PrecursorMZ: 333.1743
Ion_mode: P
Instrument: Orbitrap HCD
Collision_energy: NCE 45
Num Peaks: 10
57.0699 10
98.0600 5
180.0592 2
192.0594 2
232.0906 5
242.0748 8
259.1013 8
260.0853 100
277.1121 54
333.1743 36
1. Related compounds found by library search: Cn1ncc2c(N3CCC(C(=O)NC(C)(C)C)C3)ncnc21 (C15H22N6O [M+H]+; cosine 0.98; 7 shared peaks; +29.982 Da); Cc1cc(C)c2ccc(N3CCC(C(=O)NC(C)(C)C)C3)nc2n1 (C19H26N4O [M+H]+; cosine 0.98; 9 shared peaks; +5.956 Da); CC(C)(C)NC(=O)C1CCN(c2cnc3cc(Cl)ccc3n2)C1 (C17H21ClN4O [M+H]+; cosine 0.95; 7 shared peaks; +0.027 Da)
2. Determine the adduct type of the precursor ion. [M+H]+
3. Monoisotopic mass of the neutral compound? 332.1671
4. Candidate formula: C17H24N4OS
5. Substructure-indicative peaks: 57.0699 = butyl cation
6. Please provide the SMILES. CCc1cc2c(N3CCC(C(=O)NC(C)(C)C)C3)ncnc2s1
